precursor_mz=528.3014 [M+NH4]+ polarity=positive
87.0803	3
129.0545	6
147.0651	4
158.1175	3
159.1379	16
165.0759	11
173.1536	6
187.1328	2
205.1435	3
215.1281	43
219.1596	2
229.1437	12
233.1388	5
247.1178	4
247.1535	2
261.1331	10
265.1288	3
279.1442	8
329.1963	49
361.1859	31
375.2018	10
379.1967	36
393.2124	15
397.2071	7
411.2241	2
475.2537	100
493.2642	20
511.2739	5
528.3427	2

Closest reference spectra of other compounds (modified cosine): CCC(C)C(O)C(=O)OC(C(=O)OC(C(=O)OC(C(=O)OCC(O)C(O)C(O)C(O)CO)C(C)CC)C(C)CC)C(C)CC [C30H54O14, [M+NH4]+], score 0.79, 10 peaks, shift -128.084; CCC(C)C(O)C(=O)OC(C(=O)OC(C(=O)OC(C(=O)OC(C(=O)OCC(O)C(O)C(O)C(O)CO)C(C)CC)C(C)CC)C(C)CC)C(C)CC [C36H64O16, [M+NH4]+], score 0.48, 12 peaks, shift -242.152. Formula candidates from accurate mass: C23H42O12 (-0.1 ppm), C17H35FN10O7 (+0.3 ppm), C28H36ClFN6 (+0.3 ppm), C26H43N2O4PS (-1.1 ppm), C18H42ClF2N6O4P (+2.7 ppm); 109 CHNOPSFCl formulas within 5 ppm. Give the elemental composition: C23H42O12. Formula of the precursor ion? C23H46NO12+. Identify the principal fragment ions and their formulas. 493.2642 C23H41O11+, 475.2537 C23H39O10+, 393.2124 C18H33O9+, 379.1967 C17H31O9+, 361.1859 C17H29O8+, 329.1963 C17H29O6+, 215.1281 C11H19O4+, 159.1379 C9H19O2+. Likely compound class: Depsipeptides. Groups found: ester, alcohol. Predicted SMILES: CCC(C)C(O)C(=O)OC(C(=O)OC(C(=O)OCC(O)C(O)C(O)C(O)CO)C(C)CC)C(C)C. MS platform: Orbitrap ID-X. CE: NCE 15%.
